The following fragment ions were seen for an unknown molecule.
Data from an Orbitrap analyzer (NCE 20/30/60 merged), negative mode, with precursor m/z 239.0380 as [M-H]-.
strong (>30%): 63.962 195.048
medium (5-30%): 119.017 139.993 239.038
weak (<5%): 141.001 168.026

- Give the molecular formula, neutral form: C11H12O4S
- Proposed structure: O=C(O)c1ccc(S(=O)(=O)C2CCC2)cc1
